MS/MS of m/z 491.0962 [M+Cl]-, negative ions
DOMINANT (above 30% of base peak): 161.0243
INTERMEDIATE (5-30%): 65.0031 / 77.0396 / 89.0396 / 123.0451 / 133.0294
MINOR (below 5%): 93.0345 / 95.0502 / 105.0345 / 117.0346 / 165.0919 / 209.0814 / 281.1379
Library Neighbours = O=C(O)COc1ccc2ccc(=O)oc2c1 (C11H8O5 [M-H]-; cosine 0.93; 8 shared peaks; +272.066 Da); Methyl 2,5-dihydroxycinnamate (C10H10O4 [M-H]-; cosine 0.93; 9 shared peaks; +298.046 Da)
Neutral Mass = 456.1268
Formula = C20H24O12
Precursor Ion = C20H24ClO12-
Np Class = Shikimates and Phenylpropanoids > Coumarins
Smiles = O=c1ccc2ccc(OC3OC(COC4OCC(O)C(O)C4O)C(O)C(O)C3O)cc2o1
Reported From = Stellera chamaejasme
Instrument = Orbitrap ID-X, MSn scans merged into one pseudo-MS2
Collision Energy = NCE 20/30/40/60 merged
